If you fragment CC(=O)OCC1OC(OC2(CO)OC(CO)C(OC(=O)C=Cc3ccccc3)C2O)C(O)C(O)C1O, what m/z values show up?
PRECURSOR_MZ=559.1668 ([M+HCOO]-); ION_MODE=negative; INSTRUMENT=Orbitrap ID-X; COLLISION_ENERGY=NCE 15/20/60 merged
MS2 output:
```
[59.0135,2]
[103.0551,3]
[147.0448,100]
[365.1068,8]
[513.1595,7]
```
